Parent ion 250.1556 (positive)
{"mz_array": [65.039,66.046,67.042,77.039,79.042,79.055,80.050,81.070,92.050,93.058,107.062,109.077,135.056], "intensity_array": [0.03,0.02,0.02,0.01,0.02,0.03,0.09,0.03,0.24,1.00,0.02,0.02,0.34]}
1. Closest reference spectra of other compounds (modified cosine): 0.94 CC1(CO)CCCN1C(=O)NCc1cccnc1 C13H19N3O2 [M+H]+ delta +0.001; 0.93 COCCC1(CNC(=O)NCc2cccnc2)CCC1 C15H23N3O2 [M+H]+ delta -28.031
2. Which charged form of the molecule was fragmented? [M+H]+
3. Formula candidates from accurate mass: C10H20FN3O3 (-2.2 ppm), C13H19N3O2 (+2.4 ppm), C12H24ClNO2 (-4.9 ppm); 5 CHNOPSFCl formulas within 10 ppm
4. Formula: C13H19N3O2
5. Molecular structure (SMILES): O=C(NCc1cccnc1)NC1(CO)CCCC1
6. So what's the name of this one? 3-[1-(hydroxymethyl)cyclopentyl]-1-[(pyridin-3-yl)methyl]urea
7. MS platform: Bruker timsTOF Pro 2
8. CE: 60 eV
9. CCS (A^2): 162.7
